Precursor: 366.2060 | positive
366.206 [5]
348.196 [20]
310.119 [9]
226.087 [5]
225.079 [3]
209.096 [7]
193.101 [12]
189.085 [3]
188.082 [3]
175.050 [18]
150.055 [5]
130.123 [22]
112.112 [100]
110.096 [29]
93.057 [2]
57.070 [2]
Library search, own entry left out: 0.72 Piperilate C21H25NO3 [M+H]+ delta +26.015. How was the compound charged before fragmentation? [M+H]+. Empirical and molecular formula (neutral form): C23H27NO3. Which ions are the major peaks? 348.196 C23H26NO2+, 226.087 C14H12NO2+, 209.096 C15H13O+, 193.101 C15H13+, 150.055 C8H8NO2+, 130.123 C7H16NO+, 112.112 C7H14N+, 110.096 C7H12N+. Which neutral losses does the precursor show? H2O (water) to 348.196. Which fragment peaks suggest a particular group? 57.070 = butyl cation. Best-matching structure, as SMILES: CN1CCCCC1COC(=O)C1(O)c2ccccc2CCc2ccccc21. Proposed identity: (1-methyl-2-piperidinyl)methyl 5-hydroxy-10,11-dihydro-5H-dibenzo[a,d]cycloheptene-5-carboxylate. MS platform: Orbitrap ID-X. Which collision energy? 30% (normalized).
